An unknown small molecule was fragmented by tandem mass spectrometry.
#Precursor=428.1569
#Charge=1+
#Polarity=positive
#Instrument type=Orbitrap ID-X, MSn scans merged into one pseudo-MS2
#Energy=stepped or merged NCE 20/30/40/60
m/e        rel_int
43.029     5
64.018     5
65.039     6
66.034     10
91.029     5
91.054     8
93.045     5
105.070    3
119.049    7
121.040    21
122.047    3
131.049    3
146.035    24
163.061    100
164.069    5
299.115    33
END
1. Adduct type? [M+H]+
2. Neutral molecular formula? C20H21N5O6
3. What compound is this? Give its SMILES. Nc1nc(=O)c2c(CCc3ccc(C(=O)NC(CCC(=O)O)C(=O)O)cc3)c[nH]c2[nH]1
